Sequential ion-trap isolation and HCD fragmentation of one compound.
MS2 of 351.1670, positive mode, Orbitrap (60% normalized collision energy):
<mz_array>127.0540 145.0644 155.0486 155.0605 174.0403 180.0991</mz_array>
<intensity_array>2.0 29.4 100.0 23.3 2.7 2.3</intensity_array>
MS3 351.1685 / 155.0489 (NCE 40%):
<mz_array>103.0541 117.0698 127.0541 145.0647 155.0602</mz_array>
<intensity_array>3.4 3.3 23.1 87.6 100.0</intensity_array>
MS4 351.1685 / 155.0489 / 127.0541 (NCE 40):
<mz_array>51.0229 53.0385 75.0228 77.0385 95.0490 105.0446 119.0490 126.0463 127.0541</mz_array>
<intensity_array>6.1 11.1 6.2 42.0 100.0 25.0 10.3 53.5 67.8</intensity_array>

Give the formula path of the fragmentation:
C19H22F3N2O+, minus C8H15F3N2 gives C11H7O+, minus CO gives C10H7+
{"adduct": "[M+H]+", "formula": "C19H21F3N2O", "smiles": "C1CN(CC(F)(F)F)CCC1CNC(=O)c1cccc2ccccc12"}
